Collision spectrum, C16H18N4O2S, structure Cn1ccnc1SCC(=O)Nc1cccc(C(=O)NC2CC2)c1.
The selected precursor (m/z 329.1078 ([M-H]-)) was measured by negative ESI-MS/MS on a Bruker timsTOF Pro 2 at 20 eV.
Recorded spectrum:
m/z	I	ion
113.0187	537	C4H5N2S-
175.0870	24	C10H11N2O-
201.0669	527	C11H9N2O2-
232.0415	47
255.1241	301
255.1332	219
329.1091	1000	C16H17N4O2S-
